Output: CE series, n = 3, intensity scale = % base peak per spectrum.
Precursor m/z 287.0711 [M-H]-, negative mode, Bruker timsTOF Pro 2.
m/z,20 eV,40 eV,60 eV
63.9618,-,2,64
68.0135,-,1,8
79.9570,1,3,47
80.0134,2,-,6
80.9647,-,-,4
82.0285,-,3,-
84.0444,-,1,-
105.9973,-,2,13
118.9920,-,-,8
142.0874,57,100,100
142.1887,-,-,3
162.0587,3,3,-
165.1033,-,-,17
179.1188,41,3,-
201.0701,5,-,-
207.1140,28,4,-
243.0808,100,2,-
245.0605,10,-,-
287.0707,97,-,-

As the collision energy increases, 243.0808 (C10H15N2O3S-) gives way to 142.0874 (C7H12NO2-) as the dominant ion.
{"formula": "C11H16N2O5S", "smiles": "CC1CCC(C(=O)O)CN1S(=O)(=O)Cc1ccon1"}
